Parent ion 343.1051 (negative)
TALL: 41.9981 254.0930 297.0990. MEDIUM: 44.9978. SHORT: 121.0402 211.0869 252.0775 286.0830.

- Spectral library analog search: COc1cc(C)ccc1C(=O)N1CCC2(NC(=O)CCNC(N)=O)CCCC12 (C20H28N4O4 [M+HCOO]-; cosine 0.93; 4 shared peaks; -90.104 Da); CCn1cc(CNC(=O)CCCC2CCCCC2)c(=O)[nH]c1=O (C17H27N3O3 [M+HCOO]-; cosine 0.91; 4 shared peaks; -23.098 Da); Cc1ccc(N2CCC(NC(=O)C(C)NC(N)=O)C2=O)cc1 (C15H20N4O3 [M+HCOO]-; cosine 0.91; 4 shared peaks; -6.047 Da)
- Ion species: [M+HCOO]-
- So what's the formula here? C15H14N4O3
- Which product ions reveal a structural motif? 41.9981 = cyanate
- Any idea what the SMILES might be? NC(=O)c1cccc(C(=O)NC(C(N)=O)c2ccccc2)n1
- Which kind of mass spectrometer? Orbitrap ID-X
- Energy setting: stepped or merged NCE 15/20/60
